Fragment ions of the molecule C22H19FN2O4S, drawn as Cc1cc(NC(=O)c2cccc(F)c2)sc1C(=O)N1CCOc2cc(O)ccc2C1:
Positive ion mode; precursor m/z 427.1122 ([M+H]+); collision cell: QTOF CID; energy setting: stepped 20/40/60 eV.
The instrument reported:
mz;RA %;ion
95.0297;12.0;C6H4F+
123.0247;75.1;C7H4FO+
262.0340;100.0;C13H9FNO2S+
427.1131;3.6;C22H20FN2O4S+
